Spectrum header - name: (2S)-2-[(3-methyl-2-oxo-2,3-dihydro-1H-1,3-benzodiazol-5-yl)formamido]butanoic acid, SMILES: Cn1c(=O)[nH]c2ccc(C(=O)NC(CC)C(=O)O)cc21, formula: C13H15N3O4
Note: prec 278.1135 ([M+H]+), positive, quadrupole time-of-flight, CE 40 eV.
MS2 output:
strong (>30%): 232.110 148.063
medium (5-30%): 234.121 203.071 192.081 175.050 150.066 149.070 94.065 93.058 93.054
Collision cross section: 231.8
